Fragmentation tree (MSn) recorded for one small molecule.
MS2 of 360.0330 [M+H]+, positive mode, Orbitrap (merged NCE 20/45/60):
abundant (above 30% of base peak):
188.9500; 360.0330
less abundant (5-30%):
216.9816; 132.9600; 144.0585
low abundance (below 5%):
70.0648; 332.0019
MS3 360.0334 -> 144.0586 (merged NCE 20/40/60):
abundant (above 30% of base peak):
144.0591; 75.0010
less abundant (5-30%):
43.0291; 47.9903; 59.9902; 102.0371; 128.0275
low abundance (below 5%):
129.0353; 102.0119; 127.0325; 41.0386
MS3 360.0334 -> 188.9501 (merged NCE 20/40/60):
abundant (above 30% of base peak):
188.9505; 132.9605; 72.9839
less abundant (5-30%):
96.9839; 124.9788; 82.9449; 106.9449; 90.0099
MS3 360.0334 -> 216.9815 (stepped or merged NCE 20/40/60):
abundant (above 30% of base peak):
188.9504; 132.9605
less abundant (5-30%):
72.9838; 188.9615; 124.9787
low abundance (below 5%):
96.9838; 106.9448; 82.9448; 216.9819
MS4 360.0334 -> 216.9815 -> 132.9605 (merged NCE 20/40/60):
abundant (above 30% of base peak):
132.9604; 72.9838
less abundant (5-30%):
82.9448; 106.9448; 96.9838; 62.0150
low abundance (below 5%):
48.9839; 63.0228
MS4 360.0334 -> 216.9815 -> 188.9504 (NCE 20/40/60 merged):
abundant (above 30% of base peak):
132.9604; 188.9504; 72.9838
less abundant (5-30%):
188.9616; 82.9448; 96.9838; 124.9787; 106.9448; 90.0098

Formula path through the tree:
C14H16Cl2N3O2S+ -(C9H6Cl2O2)-> C5H10N3S+
C14H16Cl2N3O2S+ -(C7H13N3S)-> C7H3Cl2O2+
C14H16Cl2N3O2S+ -(C5H9N3S)-> C9H7Cl2O2+ -(C4H4O2)-> C5H3Cl2+
C14H16Cl2N3O2S+ -(C5H9N3S)-> C9H7Cl2O2+ -(C2H4)-> C7H3Cl2O2+
Formula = C14H15Cl2N3O2S
Smiles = CCOc1c(Cl)cc(C(=O)Nc2nnc(C(C)C)s2)cc1Cl
